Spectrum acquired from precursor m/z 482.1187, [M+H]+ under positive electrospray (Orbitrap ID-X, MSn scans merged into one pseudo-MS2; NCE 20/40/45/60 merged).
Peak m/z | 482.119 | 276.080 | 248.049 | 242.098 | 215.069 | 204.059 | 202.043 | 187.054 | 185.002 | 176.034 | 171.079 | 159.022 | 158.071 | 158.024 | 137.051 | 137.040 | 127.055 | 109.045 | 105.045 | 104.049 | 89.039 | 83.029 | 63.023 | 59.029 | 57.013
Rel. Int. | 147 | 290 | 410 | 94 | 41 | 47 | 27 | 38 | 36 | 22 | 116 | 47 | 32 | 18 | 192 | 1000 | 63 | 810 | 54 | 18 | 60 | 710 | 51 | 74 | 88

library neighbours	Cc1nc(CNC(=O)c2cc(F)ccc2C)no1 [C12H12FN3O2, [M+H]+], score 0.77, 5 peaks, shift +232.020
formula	C24H20FN3O5S
diagnostic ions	109.045 = fluorobenzyl
groups	ester; lactam; ketone; benzene ring; pyridine; thiazole; aryl fluoride
smiles	CCOC(=O)c1sc(N2C(=O)C(=O)C(=C(O)c3ccc(C)c(F)c3)C2c2cccnc2)nc1C
